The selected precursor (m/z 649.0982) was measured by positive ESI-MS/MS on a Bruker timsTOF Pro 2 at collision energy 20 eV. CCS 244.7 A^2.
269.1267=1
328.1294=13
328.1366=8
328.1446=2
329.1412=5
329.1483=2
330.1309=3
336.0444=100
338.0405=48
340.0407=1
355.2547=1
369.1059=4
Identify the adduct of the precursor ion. [2M+Na]+. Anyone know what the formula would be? C14H16ClNO3S.
